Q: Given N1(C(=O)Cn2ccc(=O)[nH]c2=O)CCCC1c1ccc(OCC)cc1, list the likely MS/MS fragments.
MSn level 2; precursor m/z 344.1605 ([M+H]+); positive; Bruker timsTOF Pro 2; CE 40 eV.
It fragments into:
(70.065,60)
(82.029,52)
(91.054,14)
(105.070,3)
(107.049,18)
(119.050,3)
(119.086,19)
(125.035,56)
(129.070,5)
(132.057,8)
(133.065,8)
(147.081,100)
(149.040,3)
(153.030,26)
(175.112,31)
(177.035,6)
